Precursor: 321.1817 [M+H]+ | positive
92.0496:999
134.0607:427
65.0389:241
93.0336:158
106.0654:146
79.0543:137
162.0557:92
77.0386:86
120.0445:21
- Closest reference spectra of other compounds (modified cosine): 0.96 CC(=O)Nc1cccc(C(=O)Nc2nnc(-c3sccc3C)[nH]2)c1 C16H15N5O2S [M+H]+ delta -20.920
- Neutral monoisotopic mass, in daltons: 320.1736
- Determine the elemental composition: C17H24N2O4
- Functional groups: ester; amide; benzene ring
- Structure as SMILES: CC(=O)Nc1cccc(C(=O)OCC(=O)N(C(C)C)C(C)C)c1
- MS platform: Bruker timsTOF Pro 2
- Which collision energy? 60 eV
- Collision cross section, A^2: 180.8
